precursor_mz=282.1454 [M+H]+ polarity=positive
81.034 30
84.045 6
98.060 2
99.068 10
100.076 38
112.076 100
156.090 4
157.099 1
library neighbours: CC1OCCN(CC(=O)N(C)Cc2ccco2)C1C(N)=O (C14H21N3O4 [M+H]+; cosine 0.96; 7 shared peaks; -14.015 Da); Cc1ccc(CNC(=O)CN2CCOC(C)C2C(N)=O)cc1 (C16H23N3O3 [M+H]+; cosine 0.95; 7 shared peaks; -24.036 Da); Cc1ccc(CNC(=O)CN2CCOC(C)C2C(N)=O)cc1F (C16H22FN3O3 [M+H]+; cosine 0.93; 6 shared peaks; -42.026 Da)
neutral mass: 281.1376
formula: C13H19N3O4
precursor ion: C13H20N3O4+
fragments: 112.076 C6H10NO+, 100.076 C5H10NO+, 99.068 C5H9NO+, 84.045 C4H6NO+, 81.034 C5H5O+
diagnostic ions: 100.076 = methylene-morpholinium
smiles: CC1OCCN(CC(=O)NCc2ccco2)C1C(N)=O
instrument: Bruker timsTOF Pro 2
collision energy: 40 eV
ccs: 165.4
